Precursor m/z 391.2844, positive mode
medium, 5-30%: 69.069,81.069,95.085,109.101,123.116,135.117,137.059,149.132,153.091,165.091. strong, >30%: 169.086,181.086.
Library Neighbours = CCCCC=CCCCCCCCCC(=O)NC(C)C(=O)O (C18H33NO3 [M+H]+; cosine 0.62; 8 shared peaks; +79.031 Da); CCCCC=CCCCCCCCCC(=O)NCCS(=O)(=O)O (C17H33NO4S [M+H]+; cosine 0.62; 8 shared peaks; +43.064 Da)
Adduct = [M+H]+
Neutral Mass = 390.2770
Formula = C24H38O4
Precursor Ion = C24H39O4+
Diagnostic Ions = 69.069 = prenyl cation
Smiles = O=C1C(OC)=C(OC)C(O)C(CC=C(C)CCC=C(C)CCC=C(C)C)C1C
Name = antroquinonol
Instrument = Orbitrap ID-X
Collision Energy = NCE 20
